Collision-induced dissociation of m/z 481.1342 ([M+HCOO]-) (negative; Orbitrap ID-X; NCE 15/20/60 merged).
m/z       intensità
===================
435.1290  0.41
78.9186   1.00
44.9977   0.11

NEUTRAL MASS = 436.1362
FORMULA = C21H29BrN2O3
FRAGMENTS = 435.1290 C21H28BrN2O3-; 78.9186 Br-
DIAGNOSTIC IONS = 78.9186 = bromide
SMILES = C1CC(CNC(=O)C2CC(=O)N(CC(C)C)C2)(c2ccc(Br)cc2)CCO1
